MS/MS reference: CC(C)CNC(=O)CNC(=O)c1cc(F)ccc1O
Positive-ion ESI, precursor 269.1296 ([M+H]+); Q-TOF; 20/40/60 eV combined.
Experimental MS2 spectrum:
moderate (5-30%): 196.041 168.046 111.024 83.030 74.097
major (30-100%): 139.020 131.118
Collision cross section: 163.4
